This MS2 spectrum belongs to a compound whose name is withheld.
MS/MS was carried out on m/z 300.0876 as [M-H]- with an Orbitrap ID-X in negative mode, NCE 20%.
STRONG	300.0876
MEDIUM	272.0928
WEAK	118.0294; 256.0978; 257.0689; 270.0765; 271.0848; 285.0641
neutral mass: 301.0950
precursor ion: C16H14NO5-
fragments: 272.0928 C15H14NO4-, 271.0848 C15H13NO4-
neutral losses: CO (carbon monoxide) to 272.0928
formula: C16H15NO5
rdbe: 10
groups: amide, methoxy, benzene ring
smiles: COc1cc(OC)cc(C(=O)Nc2ccc3c(c2)OCO3)c1
